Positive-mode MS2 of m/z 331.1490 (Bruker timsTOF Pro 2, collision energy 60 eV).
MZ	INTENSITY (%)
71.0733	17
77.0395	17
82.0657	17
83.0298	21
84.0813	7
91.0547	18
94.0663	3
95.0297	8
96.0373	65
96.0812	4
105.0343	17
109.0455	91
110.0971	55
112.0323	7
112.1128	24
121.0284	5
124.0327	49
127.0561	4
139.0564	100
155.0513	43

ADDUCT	[M+H]+
FRAGMENTS	139.0564 C8H8FO+, 109.0455 C7H6F+, 96.0373 C6H5F+
DIAGNOSTIC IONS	109.0455 = fluorobenzyl
FORMULA	C15H23FN2O3S
SMILES	COc1ccc(S(=O)(=O)NC2CCC(N(C)C)C2)c(C)c1F
